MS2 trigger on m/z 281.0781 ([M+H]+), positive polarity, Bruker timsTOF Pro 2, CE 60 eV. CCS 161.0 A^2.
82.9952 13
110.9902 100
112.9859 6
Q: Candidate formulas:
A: C13H16N2OS2 (+1.5 ppm), C12H18ClFO2S (+2.9 ppm), C11H13N4O3P (-6.1 ppm), C14H17O2PS (+7.6 ppm), C5H15ClF2N6OS (+8.4 ppm); 47 CHNOPSFCl formulas within 10 ppm
Q: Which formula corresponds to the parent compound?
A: C13H16N2OS2
Q: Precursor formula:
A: C13H17N2OS2+
Q: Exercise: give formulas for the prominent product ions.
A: 110.9902 C5H3OS+, 82.9952 C4H3S+
Q: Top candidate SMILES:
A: C(NC(=O)c1cccs1)C(c1cccs1)N(C)C
Q: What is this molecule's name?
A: N-[2-(dimethylamino)-2-(thiophen-2-yl)ethyl]thiophene-2-carboxamide
